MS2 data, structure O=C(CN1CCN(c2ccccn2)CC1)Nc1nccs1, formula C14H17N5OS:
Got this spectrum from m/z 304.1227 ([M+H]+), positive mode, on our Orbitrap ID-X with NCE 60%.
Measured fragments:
56.0492  3% C3H6N+
80.0491  2% C5H6N+
82.0648  14% C5H8N+
95.0600  9% C5H7N2+
96.0440  6% C5H6NO+
101.0164  3% C3H5N2S+
119.0601  7% C7H7N2+
121.0757  100% C7H9N2+
133.0758  2% C8H9N2+
145.0758  4% C9H9N2+
147.0914  72% C9H11N2+
176.1182  8% C10H14N3+
